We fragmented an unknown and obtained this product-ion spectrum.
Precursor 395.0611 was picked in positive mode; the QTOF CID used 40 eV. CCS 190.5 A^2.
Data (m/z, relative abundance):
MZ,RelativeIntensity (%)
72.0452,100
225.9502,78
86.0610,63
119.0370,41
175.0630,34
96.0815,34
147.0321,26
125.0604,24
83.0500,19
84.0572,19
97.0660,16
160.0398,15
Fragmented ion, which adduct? [M+H]+. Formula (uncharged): C17H19BrN2O4. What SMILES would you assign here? CCOc1cc(C#N)cc(Br)c1OCC(=O)N1CC(O)(C2CC2)C1.
